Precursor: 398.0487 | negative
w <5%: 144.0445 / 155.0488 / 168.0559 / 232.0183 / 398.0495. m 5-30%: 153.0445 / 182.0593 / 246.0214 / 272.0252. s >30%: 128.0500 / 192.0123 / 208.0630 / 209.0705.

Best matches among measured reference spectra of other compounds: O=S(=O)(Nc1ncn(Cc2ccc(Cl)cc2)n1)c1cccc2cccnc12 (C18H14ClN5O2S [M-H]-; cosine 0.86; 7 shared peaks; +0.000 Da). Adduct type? [M-H]-. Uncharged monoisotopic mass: 399.0557. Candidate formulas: C18H14ClN5O2S (+0.8 ppm), C12H18FN3O7S2 (-2.6 ppm), C13H12ClF2N9S (-8.3 ppm), C20H17NO4S2 (-9.8 ppm); 204 CHNOPSFCl formulas within 10 ppm. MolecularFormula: C18H14ClN5O2S. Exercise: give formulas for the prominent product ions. 272.0252 C11H6N5O2S-; 192.0123 C9H6NO2S-. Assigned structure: O=S(=O)(Nc1ncn(Cc2ccc(Cl)cc2)n1)c1cnc2ccccc2c1. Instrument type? Bruker timsTOF Pro 2. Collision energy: 40 eV. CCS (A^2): 189.4.
